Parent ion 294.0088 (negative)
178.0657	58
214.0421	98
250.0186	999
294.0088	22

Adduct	[M-H]-
Candidate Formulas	C14H11Cl2NO2 (-2.1 ppm), C10H3F2N5O4 (+2.6 ppm), C8H5F4N5OS (+3.3 ppm), C10H11F2NO3S2 (+4.2 ppm); 30 CHNOPSFCl formulas within 5 ppm
Formula	C14H11Cl2NO2
Precursor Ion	C14H10Cl2NO2-
Fragments	250.0186 C13H10Cl2N-, 214.0421 C13H9ClN-, 178.0657 C13H8N-
Neutral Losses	CO2 (carbon dioxide) to 250.0186
Rdbe	9
Class	Halobenzenes
Smiles	O=C(O)Cc1ccccc1Nc1c(Cl)cccc1Cl
Name	diclofenac
Instrument	Orbitrap ID-X, MSn scans merged into one pseudo-MS2
Collision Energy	NCE 15/20/40/60 merged
